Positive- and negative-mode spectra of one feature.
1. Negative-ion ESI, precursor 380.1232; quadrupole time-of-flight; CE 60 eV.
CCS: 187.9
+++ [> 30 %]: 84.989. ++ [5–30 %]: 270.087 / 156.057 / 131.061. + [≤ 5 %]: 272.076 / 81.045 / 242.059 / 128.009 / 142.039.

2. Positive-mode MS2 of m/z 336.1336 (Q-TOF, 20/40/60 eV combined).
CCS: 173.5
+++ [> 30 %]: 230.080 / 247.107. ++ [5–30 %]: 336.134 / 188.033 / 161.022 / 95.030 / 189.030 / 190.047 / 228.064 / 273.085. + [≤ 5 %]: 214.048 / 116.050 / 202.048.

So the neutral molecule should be 335.1250 from 380.1232 as [M+HCOO]-; 335.1263 from 336.1336 as [M+H]+.
- Provide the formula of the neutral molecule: C14H17F4N3O2
- Major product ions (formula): from the [M+HCOO]- precursor, 84.989 CF3O-
- Proposed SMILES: N(CCF)C(=O)NC1CCN(c2cccc(OC(F)(F)F)c2)C1
